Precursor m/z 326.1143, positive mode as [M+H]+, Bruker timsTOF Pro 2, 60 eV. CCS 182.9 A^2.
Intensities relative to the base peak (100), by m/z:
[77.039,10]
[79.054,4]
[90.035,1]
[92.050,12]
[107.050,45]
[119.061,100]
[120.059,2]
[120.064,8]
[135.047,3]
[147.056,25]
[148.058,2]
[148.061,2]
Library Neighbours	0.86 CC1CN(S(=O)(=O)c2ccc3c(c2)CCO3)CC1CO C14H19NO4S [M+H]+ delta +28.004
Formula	C17H15N3O4
Fragments	147.056 C8H7N2O+, 119.061 C7H7N2+, 107.050 C7H7O+
Smiles	O=C(Cn1c(=O)[nH]c2ccccc21)NCc1ccc(C(=O)O)cc1
